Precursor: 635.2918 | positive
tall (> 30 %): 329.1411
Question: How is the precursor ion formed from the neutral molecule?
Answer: [2M+Na]+
Question: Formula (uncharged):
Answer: C15H22N4OS
Question: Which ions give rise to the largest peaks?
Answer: 329.1411 C15H22N4NaOS+
Question: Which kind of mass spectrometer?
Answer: Bruker timsTOF Pro 2
Question: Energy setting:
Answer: 20 eV
Question: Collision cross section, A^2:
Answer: 255.5
